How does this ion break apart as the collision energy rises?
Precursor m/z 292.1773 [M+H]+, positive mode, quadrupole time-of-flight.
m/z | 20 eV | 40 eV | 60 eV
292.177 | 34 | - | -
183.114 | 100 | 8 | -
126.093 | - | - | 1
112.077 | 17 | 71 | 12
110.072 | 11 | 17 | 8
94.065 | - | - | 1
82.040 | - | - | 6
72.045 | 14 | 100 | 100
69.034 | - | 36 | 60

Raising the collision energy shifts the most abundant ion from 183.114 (C9H15N2O2+) to 72.045 (C3H6NO+).
Determine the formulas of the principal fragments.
183.114 C9H15N2O2+, 112.077 C6H10NO+, 110.072 C5H8N3+, 72.045 C3H6NO+, 69.034 C4H5O+
State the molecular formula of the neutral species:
C14H21N5O2
What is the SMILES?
CC1CC(=O)NC(C(=O)NCCn2cnnc2C2CC2)C1
